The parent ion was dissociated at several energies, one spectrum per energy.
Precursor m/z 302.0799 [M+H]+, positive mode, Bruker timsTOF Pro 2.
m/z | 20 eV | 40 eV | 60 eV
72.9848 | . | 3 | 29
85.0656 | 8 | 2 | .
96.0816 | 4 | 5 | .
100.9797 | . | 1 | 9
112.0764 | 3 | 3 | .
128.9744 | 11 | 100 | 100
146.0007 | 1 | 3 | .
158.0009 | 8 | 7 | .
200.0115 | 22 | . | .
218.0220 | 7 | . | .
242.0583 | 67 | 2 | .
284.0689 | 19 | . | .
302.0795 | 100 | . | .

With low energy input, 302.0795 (C13H17ClNO5+) is the prominent product ion; with high energy input, 128.9744 (C5H2ClO2+) is.
Can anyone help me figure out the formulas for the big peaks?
284.0689 C13H15ClNO4+, 242.0583 C11H13ClNO3+, 200.0115 C8H7ClNO3+, 128.9744 C5H2ClO2+, 72.9848 C3H2Cl+
Formula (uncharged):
C13H16ClNO5
Structure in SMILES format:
c1cc(C(=O)N(CCC(=O)O)CC2CCCO2)oc1Cl
